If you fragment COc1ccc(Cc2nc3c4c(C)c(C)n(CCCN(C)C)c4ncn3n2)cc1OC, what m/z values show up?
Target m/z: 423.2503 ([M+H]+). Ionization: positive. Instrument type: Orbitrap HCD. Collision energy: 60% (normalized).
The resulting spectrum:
m/z  I  Annotation
58.0651  6  C3H8N+
86.0964  6  C5H12N+
107.0492  5  C7H7O+
108.0570  3  C7H8O+
136.0520  3  C8H8O2+
151.0754  100  C9H11O2+
228.1246  17  C12H14N5+
242.1401  2  C13H16N5+
362.1610  6  C20H20N5O2+
